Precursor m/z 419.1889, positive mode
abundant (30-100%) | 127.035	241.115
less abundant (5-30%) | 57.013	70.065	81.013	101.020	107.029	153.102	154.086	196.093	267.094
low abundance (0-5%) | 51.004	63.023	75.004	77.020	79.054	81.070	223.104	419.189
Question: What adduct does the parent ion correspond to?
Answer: [M+H]+
Question: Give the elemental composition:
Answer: C21H24F2N4O3
Question: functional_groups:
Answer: lactam; urea; benzene ring; aryl fluoride
Question: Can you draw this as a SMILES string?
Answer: C1CCCc2c(CNC(=O)NC3CCCN(Cc4ccc(F)cc4F)C3=O)noc21
Question: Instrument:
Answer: Orbitrap ID-X, MSn scans merged into one pseudo-MS2
Question: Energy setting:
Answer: merged NCE 15/20/30/40/60
